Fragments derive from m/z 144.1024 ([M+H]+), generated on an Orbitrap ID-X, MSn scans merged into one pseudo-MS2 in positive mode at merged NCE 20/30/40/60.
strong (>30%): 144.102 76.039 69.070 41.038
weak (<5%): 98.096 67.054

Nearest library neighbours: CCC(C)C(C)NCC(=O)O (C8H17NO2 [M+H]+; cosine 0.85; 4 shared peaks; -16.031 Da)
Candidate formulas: C7H13NO2 (+3.5 ppm)
Neutral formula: C7H13NO2
Annotated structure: O=C(O)CNC1CCCC1
Molecule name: 2-(cyclopentylamino)acetic acid
